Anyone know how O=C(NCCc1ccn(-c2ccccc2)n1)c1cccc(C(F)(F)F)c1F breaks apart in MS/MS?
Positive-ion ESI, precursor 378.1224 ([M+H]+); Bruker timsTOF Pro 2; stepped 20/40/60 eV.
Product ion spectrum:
77.0389 5
91.0546 7
104.0502 4
117.0575 4
117.0700 2
118.0655 6
119.0623 2
127.0548 3
128.0529 3
130.0654 5
143.0734 3
144.0812 7
156.0683 2
163.0172 22
171.0922 100
191.0120 57
378.1233 91
CCS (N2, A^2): 183.9
